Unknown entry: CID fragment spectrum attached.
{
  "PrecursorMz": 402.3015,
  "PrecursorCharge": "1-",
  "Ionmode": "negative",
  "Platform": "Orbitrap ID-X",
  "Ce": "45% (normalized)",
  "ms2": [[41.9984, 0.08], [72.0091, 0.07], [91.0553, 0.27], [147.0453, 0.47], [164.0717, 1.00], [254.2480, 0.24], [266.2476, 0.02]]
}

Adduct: [M-H]-
Neutral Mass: 403.3086
Precursor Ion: C25H40NO3-
Formula: C25H41NO3
Groups: carboxylic acid; amide; benzene ring; long alkyl chain
Name: 2-(14-methylpentadecanoylamino)-3-phenylpropanoic acid
Smiles: CC(C)CCCCCCCCCCCCC(=O)NC(Cc1ccccc1)C(=O)O
